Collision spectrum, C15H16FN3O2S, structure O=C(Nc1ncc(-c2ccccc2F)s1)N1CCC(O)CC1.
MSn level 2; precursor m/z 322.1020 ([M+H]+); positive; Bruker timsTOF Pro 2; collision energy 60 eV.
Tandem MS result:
strong (>30%): 153.0172 134.0404 109.0451 84.0812
medium (5-30%): 221.0182 152.0098 149.0510 85.9698
weak (<5%): 166.0133 139.0019 133.0113 122.0409 107.0297 102.0921 83.0295 82.0659 67.0545
CCS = 176.9
